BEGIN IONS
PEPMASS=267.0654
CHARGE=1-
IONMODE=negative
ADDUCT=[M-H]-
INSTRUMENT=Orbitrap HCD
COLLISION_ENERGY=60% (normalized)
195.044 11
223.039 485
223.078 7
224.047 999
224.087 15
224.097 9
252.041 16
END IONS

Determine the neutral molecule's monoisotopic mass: 268.0736. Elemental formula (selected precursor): C16H11O4-. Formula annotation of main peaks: 223.039 C14H7O3-. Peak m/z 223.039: C14H7O3-. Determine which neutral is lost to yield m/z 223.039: C2H4O. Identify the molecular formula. C16H12O4. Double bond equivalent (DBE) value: 11. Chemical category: Anthracenes. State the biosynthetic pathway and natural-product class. Polyketides; Polycyclic aromatic polyketides; Anthraquinones and anthrones. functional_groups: ketone; phenol; methoxy; benzene ring. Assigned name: Rubiadin 1-methyl ether. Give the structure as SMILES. COc1c(C)c(O)cc2c1C(=O)c1ccccc1C2=O. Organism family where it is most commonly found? Rubiaceae.
